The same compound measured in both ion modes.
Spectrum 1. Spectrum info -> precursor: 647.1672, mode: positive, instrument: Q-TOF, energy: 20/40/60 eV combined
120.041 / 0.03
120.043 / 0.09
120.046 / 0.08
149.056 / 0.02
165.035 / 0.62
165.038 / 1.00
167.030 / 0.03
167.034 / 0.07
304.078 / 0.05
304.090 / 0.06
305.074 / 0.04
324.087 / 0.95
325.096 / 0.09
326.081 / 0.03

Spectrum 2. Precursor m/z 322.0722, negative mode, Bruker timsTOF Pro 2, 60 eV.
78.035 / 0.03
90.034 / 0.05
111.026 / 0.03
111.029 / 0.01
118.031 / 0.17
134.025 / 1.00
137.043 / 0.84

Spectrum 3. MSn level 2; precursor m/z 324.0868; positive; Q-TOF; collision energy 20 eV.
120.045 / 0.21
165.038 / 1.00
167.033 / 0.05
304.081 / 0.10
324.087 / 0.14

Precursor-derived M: 323.0800 from 647.1672 as [2M+H]+; 323.0795 from 322.0722 as [M-H]-; 323.0795 from 324.0868 as [M+H]+.
Formula: C16H15F2NO2S
Fragments: from the [M+H]+ precursor, 304.081 C16H15FNO2S+; 120.045 C7H6NO+
Smiles: O=C(Nc1ccccc1OC(F)F)c1cc2c(s1)CCCC2
